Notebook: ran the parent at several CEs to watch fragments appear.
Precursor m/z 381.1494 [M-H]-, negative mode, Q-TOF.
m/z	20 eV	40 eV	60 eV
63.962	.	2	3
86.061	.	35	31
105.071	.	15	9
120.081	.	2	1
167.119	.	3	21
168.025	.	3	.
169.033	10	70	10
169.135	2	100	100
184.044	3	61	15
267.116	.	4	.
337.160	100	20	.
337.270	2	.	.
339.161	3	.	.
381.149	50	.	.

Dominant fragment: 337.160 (C17H25N2O3S-) at low energy, 169.135 (C9H17N2O-) at high energy.
Fragments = 337.160 C17H25N2O3S-; 184.044 C8H10NO2S-; 169.135 C9H17N2O-; 169.033 C8H9O2S-; 167.119 C9H15N2O-; 105.071 C8H9-; 86.061 C4H8NO-
Formula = C18H26N2O5S
Smiles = Cc1ccc(S(=O)(=O)N2CCCC(NC(=O)C(C)C)C2)c(C)c1C(=O)O
Name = 2,6-dimethyl-3-{[3-(2-methylpropanamido)piperidin-1-yl]sulfonyl}benzoic acid
